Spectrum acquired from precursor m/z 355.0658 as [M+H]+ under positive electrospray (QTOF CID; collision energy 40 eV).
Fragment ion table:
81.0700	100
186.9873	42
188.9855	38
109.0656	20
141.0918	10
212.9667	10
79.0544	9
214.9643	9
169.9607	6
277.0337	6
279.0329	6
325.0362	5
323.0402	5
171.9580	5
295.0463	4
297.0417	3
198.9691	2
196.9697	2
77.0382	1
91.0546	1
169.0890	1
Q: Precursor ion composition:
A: C15H20BrN2O3+
Q: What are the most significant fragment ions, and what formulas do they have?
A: 212.9667 C7H6BrN2O+; 186.9873 C6H8BrN2+; 141.0918 C8H13O2+; 109.0656 C7H9O+; 81.0700 C6H9+
Q: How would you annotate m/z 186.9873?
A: C6H8BrN2+
Q: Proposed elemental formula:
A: C15H19BrN2O3
Q: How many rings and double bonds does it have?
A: 7
Q: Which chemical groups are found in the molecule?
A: ester, amide, methoxy, pyridine, aryl bromide
Q: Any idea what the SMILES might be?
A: COC(=O)C1CCCC(C(=O)Nc2ccc(Br)c(C)n2)C1
